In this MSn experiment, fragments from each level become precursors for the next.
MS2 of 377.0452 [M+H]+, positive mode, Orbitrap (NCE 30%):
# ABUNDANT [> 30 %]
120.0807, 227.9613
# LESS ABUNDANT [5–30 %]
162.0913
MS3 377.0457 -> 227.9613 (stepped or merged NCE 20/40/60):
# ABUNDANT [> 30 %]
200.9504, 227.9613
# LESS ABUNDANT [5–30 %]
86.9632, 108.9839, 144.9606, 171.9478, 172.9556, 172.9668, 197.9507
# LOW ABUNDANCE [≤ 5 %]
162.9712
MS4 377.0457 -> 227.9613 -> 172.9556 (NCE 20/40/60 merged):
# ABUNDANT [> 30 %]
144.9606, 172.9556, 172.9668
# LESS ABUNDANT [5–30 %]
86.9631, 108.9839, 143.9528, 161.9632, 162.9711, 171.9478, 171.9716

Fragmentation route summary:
C18H15Cl2N2O3+ -(C9H11NO)-> C9H4Cl2NO2+ -(C2HNO)-> C7H3Cl2O+
Suggest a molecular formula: C18H14Cl2N2O3
Tentative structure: Clc1cc2c(cc1Cl)C(=O)N(CN(C(C)=O)c1ccccc1C)C2=O
